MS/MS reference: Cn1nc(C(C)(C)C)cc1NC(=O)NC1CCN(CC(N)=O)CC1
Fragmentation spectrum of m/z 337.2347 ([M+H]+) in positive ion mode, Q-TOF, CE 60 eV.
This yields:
- dominant [30-100%]: 98.072 [C4H8N3+] 124.051 [C5H6N3O+] 139.087 [C7H11N2O+]
- intermediate [5-30%]: 84.082 [C5H10N+] 96.043 [C5H6NO+] 96.056 [C4H6N3+] 96.082 [C6H10N+] 164.082 [C8H10N3O+] 165.089 180.115 [C9H14N3O+]
- minor [0-5%]: 70.066 [C4H8N+] 81.046 [C4H5N2+] 83.024 [C3H3N2O+] 83.048 [C5H7O+] 141.103 [C7H13N2O+] 154.133 [C8H16N3+]
